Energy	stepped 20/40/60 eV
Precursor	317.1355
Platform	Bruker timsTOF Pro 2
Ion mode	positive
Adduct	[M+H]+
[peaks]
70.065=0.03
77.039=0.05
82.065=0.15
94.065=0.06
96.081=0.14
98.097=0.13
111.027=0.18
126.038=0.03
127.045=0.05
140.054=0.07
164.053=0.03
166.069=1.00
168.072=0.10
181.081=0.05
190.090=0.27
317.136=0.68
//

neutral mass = 316.1279
precursor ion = C14H25N2O2S2+
fragments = 190.090 C8H16NO2S+; 166.069 C9H12NS+; 111.027 C6H7S+
formula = C14H24N2O2S2
smiles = CCc1nc2c(s1)C(N(C)CCS(=O)(=O)CC)CCC2
